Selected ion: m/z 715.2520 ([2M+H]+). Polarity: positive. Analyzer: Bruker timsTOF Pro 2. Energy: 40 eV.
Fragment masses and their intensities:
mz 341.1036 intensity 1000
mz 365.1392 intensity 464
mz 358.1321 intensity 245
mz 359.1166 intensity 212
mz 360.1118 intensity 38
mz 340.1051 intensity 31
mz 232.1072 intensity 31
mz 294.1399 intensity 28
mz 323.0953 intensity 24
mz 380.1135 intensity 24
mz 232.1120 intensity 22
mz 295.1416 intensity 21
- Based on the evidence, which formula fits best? C20H15N5O2
- functional_groups: amide; benzene ring; pyrazole; pyrimidine
- Please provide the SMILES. NC(=O)c1cnn2c(C(=O)Nc3ccccc3-c3ccccc3)ccnc12
